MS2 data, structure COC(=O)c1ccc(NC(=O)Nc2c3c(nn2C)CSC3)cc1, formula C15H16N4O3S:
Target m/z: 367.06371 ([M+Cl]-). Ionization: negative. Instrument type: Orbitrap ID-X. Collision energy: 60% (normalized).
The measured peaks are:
91.04211 (Intensität 0.08) <C6H5N-> | 135.03177 (Intensität 0.50) <C5H3N4O-> | 150.05522 (Intensität 1.00) | 154.04364 (Intensität 0.13)
